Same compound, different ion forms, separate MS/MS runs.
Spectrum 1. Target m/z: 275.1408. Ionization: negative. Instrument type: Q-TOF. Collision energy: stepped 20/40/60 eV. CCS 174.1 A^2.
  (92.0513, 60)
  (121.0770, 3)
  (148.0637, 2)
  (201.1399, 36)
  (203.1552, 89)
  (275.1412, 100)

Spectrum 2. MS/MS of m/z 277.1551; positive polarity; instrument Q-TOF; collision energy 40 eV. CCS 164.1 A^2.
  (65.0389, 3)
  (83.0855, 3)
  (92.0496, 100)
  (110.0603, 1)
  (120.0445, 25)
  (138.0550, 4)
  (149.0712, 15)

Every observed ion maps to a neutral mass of 276.1481 from 275.1408 as [M-H]-; 276.1478 from 277.1551 as [M+H]+.
FORMULA: C15H20N2O3
FRAGMENTS: from the [M-H]- precursor, 203.1552 C13H19N2-, 201.1399 C13H17N2-, 121.0770 C7H9N2-, 92.0513 C6H6N-
SMILES: Cc1cccc(C(=O)N(CC(=O)O)C2CCCCC2)n1
